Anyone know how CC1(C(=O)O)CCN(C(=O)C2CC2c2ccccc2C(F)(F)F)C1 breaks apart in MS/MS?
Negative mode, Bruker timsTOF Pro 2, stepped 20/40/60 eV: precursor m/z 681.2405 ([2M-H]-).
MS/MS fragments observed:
[
peak_mz=340.117 | i=100;
peak_mz=296.127 | i=13
]
CCS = 247.4
